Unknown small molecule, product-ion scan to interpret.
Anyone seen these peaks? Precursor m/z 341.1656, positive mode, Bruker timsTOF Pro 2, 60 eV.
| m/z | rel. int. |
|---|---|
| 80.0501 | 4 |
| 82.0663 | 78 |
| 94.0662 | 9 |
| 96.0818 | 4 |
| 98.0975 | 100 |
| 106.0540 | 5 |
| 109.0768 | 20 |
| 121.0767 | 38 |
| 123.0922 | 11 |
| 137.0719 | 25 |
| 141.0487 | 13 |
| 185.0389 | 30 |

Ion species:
[M+H]+
Formula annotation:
C15H24N4O3S
Translate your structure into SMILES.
CC(=O)N1CCC(CNS(=O)(=O)c2cn3c(n2)CCCC3)CC1
Chemical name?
N-[(1-acetylpiperidin-4-yl)methyl]-5H,6H,7H,8H-imidazo[1,2-a]pyridine-2-sulfonamide
